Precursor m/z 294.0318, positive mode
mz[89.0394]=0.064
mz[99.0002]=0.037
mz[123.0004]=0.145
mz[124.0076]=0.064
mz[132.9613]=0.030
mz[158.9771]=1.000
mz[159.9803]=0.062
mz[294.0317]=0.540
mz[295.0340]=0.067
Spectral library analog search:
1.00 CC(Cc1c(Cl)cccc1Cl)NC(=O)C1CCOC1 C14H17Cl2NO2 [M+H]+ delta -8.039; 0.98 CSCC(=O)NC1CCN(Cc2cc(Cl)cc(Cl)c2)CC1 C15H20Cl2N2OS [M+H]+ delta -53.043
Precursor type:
[M+H]+
Which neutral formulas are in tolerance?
C12H5F2N3O4 (-1.0 ppm), C7H17ClNO5PS (-2.8 ppm), C12H9Cl2N5 (+3.5 ppm), C7H15Cl2FN3O2P (-6.1 ppm); 61 CHNOPSFCl formulas within 10 ppm
Empirical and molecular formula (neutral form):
C12H9Cl2N5
Which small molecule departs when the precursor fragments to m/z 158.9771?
C5H5N5
What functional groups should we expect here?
benzene ring, imidazole, pyrimidine, aryl chloride
SMILES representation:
Nc1ncnc2c1ncn2Cc1cc(Cl)ccc1Cl
Instrument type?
Bruker timsTOF Pro 2
CE:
20/40/60 eV combined
Collision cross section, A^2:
162.9
